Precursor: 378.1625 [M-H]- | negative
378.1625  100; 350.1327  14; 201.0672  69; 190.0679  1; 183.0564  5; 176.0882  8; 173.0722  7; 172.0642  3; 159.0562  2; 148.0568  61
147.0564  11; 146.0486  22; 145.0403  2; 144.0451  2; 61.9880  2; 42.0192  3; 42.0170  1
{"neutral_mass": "379.1696", "formula": "C22H22FN3O2", "fragments": "350.1327 C20H17FN3O2-; 201.0672 C11H9N2O2-; 183.0564 C11H7N2O-; 176.0882 C11H11FN-; 173.0722 C10H9N2O-; 148.0568 C9H7FN-; 147.0564 C8H7N2O-; 146.0486 C8H6N2O-", "smiles": "O=C(CCCc1ccc2[nH]c(=O)[nH]c2c1)N1CC2(CCC2)c2c(F)cccc21", "instrument": "Orbitrap ID-X", "collision_energy": "stepped or merged NCE 20/45/60"}
